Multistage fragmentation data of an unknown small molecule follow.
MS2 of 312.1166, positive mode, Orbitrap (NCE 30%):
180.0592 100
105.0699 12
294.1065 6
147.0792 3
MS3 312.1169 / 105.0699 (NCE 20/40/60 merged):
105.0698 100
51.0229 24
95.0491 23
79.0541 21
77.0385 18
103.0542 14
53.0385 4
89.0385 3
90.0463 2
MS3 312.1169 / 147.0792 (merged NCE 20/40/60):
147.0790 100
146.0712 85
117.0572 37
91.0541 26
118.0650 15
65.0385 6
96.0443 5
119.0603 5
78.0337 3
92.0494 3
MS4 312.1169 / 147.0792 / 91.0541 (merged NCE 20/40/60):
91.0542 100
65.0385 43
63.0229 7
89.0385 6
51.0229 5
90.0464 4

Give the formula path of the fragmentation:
C17H18N3OS+, minus C9H9N3OS gives C8H9+
1. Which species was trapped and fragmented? [M+H]+
2. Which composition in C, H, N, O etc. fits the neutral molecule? C17H17N3OS
3. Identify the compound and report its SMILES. Cc1sc(-c2ccn[nH]2)cc1NC(=O)CCc1ccccc1
4. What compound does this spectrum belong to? N-[2-METHYL-5-(1H-PYRAZOL-5-YL)THIOPHEN-3-YL]-3-PHENYLPROPANAMIDE
